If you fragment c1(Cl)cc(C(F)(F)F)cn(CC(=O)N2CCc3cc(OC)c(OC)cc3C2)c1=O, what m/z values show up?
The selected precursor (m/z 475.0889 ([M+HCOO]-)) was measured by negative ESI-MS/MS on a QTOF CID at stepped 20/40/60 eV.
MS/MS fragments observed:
(429.081 100) = C19H17ClF3N2O4-|(339.016 16) = C15H7ClF3N2O2-|(369.069 15)|
(409.074 14) = C19H16ClF2N2O4-|(374.047 9)|(339.027 9)|
(359.030 8)|(195.975 6)
CCS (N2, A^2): 208.5
